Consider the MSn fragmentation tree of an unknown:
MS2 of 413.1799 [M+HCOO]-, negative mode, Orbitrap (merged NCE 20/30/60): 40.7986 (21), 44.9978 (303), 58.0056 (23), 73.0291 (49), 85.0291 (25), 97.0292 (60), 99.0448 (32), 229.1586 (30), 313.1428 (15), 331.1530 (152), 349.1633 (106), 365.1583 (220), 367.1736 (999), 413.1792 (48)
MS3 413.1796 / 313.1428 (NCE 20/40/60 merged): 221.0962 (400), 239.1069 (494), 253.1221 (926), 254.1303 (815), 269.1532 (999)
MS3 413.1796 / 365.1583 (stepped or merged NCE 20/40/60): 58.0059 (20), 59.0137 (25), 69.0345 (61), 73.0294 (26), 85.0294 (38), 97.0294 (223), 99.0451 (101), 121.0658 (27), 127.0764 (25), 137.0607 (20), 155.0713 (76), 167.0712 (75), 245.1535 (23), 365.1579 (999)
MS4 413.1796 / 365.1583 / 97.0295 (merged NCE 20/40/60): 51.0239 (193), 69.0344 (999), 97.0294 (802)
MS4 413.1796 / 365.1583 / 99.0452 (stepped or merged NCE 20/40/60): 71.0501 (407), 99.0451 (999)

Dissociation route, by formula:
C20H29O9-, minus CH8O5 gives C19H21O4-
C20H29O9-, minus CH4O2 gives C19H25O7-, minus C14H20O5 gives C5H5O2-
C20H29O9-, minus CH4O2 gives C19H25O7-, minus C14H18O5 gives C5H7O2-
1. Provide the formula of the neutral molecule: C19H28O7
2. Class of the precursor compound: Prenol lipids / Terpene lactones
3. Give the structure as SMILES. C=C1CC(O)C(O)C2(C)C1C(O)C1OC(=O)C3C(C)C(O)C(O)C2C13C
4. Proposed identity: Longilactone, delta-4(18)-Isomer, 2alpha-alcoho
